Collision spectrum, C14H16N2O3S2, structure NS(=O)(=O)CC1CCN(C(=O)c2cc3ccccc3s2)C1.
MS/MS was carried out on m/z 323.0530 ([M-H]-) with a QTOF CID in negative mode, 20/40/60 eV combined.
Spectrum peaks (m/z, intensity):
323.0538:100[C14H15N2O3S2-] 79.9815:49[H2NO2S-] 133.0126:33[C8H5S-] 78.9733:11[HNO2S-] 189.0341:11[C6H9N2O3S-] 146.0279:8[C5H8NO2S-] 61.9710:7[NOS-]
CCS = 177.9
